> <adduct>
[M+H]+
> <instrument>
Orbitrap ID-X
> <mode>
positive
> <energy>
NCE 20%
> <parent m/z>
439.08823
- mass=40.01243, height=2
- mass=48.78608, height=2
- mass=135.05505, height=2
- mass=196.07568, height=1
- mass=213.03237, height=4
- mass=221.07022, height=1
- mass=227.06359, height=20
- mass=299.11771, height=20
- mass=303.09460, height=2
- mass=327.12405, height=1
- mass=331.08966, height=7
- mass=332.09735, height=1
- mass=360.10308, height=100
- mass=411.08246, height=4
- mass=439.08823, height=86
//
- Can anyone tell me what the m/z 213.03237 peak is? C8H9N2O3S+
- Molecular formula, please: C21H18N4O3S2
- What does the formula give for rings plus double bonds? 15
- Any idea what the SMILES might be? CS(=O)(=O)N1N=C(c2ccco2)CC1c1cn(-c2ccccc2)nc1-c1cccs1
